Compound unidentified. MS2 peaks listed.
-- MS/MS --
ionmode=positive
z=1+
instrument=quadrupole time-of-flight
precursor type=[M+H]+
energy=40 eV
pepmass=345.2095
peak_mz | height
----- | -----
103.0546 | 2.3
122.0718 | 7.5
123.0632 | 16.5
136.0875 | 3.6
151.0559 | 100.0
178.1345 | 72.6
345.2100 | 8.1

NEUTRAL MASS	344.2012
PRECURSOR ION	C19H26FN4O+
FORMULA	C19H25FN4O
RDBE	9
GROUPS	amide; benzene ring; aryl fluoride
SMILES	Cc1cc(C(=O)NCCCc2nnc3n2CCCCC3)cc(C)c1F
